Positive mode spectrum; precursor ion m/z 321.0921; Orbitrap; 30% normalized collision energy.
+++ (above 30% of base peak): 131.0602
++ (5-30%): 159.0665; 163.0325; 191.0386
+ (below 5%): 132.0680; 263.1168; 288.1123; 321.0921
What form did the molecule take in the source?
[M+H]+
Candidate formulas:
C16H12N6S (+1.3 ppm), C17H14F2O4 (-3.7 ppm), C11H22ClFO5S (-3.8 ppm), C15H13F5O2 (+3.9 ppm); 41 CHNOPSFCl formulas within 5 ppm
Elemental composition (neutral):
C16H12N6S
Formula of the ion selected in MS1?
C16H13N6S+
Product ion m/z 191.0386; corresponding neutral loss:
C8H6N2
Which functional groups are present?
thioether; benzene ring; imidazole
Structure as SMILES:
c1ccc2[nH]c(CSc3n[nH]c4nc5ccccc5n34)nc2c1
What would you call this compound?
3-[(1H-benzimidazol-2-ylmethyl)sulfanyl]-9H-[1,2,4]triazolo[4,3-a]benzimidazole
